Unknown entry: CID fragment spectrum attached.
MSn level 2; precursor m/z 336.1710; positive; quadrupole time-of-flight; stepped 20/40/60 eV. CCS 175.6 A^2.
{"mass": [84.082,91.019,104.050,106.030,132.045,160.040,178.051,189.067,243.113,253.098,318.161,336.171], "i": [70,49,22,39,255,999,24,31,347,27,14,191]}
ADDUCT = [M+H]+
FRAGMENTS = 243.113 C14H15N2O2+; 189.067 C10H9N2O2+; 160.040 C9H6NO2+; 132.045 C8H6NO+; 106.030 C6H4NO+; 91.019 C6H3O+; 84.082 C5H10N+
DIAGNOSTIC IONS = 84.082 = tetrahydropyridinium (piperidine type)
FORMULA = C20H21N3O2
GROUPS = amide; aniline nitrogen; benzene ring; piperidine
SMILES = Cc1nc2c(C(=O)N3CCCC(Nc4ccccc4)C3)cccc2o1
NAME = 1-(2-methyl-1,3-benzoxazole-4-carbonyl)-N-phenylpiperidin-3-amine
